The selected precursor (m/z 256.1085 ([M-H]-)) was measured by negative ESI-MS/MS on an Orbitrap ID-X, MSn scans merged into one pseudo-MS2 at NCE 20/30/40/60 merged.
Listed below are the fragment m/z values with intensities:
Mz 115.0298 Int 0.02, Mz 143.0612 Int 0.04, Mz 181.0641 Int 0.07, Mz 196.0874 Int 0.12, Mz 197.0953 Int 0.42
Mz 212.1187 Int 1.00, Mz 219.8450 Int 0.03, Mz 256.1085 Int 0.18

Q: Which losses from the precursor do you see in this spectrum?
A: CO2 (carbon dioxide) to 212.1187
Q: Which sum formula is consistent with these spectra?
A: C14H15N3O2
Q: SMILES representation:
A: Cn1nc(C2CC2)c2c(C(=O)O)cc(C3CC3)nc21
Q: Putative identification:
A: 3,6-Dicyclopropyl-1-methyl-1H-pyrazolo[3,4-b]pyridine-4-carboxylic acid
